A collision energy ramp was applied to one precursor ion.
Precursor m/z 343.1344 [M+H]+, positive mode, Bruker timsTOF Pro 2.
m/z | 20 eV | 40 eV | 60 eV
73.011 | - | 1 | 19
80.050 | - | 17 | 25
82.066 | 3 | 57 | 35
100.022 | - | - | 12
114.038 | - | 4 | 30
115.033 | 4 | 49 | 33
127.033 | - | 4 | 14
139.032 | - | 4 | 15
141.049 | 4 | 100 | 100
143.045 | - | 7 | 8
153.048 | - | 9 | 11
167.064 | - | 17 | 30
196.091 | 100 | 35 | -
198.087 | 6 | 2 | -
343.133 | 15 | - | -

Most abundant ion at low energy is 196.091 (C9H14N3S+); at high energy it is 141.049 (C6H9N2S+).
1. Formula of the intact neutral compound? C16H18N6OS
2. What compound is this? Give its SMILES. Cc1csc(N2CCN(Cc3nc(-c4ccccn4)no3)CC2)n1
